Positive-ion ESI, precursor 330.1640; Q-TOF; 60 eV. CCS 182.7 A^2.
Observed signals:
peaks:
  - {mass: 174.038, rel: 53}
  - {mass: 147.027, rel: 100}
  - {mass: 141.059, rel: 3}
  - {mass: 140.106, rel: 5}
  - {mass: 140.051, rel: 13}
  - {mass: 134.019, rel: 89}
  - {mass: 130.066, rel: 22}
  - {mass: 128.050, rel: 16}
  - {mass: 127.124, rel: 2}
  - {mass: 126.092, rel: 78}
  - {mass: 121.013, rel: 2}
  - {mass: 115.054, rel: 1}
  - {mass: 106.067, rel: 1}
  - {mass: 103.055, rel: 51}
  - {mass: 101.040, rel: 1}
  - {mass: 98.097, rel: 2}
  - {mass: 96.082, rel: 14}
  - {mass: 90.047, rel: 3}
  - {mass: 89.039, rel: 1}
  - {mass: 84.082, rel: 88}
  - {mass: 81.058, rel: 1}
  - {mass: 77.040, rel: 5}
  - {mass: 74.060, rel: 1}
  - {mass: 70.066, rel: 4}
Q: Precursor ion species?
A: [M+H]+
Q: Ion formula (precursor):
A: C18H24N3OS+
Q: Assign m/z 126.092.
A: C7H12NO+
Q: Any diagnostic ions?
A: 84.082 = tetrahydropyridinium (piperidine type), 77.040 = phenyl
Q: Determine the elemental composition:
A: C18H23N3OS
Q: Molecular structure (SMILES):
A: CC(=O)N(C)C1CCN(Cc2ncc(-c3ccccc3)s2)CC1
Q: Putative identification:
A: N-methyl-N-{1-[(5-phenyl-1,3-thiazol-2-yl)methyl]piperidin-4-yl}acetamide
